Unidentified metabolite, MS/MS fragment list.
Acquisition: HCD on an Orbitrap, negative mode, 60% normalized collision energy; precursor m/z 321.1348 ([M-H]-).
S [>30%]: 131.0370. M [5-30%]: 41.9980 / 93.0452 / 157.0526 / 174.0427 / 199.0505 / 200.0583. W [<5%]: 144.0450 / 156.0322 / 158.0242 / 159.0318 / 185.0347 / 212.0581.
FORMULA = C18H18N4O2
GROUPS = amide; methoxy; benzene ring; pyridine; indole
SMILES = COc1ccc2cc(C(=O)NC3CN(c4ccccn4)C3)[nH]c2c1
NAME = 6-methoxy-N-[1-(pyridin-2-yl)azetidin-3-yl]-1H-indole-2-carboxamide
